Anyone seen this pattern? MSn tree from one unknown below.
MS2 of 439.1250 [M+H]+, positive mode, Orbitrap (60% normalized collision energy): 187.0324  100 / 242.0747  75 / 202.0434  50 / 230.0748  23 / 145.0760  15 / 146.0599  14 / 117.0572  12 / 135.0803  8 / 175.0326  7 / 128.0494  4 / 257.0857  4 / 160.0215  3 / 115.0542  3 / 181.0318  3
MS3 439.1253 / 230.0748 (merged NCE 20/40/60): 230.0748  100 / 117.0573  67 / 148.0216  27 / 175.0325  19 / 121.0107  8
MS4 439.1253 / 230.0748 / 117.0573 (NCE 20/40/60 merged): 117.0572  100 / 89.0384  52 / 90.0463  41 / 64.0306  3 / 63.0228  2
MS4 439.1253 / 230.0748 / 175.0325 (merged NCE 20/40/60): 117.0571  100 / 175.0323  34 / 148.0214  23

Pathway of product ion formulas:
C22H23N4O2S2+, minus C10H11NO2S gives C12H12N3S+, minus C3H5N gives C9H7N2S+
1. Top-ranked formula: C22H22N4O2S2
2. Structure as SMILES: CCc1nn2c(CNS(=O)(=O)c3ccc4c(c3)CCC4)c(-c3ccccc3)nc2s1
3. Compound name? N-({2-ETHYL-6-PHENYLIMIDAZO[2,1-B][1,3,4]THIADIAZOL-5-YL}METHYL)-2,3-DIHYDRO-1H-INDENE-5-SULFONAMIDE
